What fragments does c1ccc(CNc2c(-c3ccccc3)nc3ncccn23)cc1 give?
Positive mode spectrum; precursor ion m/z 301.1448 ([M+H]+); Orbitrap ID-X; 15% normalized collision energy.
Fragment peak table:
w (<5%): 210.090 [C12H10N4+]
m (5-30%): 184.087
s (>30%): 301.145 [C19H17N4+]
